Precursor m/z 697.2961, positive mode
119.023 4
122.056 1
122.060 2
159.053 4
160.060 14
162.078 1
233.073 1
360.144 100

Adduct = [2M+Na]+
Neutral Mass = 337.1539
Formula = C18H19N5O2
Fragments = 360.144 C18H19N5NaO2+
Smiles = n1nc(C(=O)N2CCC(OC)C2)cn1Cc1ccc2ncccc2c1
Name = 6-{[4-(3-methoxypyrrolidine-1-carbonyl)-1H-1,2,3-triazol-1-yl]methyl}quinoline
Instrument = Bruker timsTOF Pro 2
Collision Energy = 60 eV
Ccs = 268.3
